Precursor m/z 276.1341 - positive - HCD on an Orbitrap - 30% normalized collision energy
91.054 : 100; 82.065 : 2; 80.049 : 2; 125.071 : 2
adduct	[M+H]+
formula	C14H17N3O3
diagnostic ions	91.054 = benzyl/tropylium
rdbe	8
smiles	NC(=O)C1CCC2CN1C(=O)N2OCc1ccccc1
